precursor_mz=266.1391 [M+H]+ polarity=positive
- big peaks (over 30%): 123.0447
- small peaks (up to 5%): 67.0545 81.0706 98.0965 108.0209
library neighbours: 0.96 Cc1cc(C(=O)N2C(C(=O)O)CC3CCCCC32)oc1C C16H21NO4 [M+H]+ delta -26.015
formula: C14H19NO4
precursor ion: C14H20NO4+
smiles: CCc1ccc(C(=O)NC2(C(=O)O)CCCCC2)o1
instrument: Bruker timsTOF Pro 2
collision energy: 40 eV
ccs: 158.0
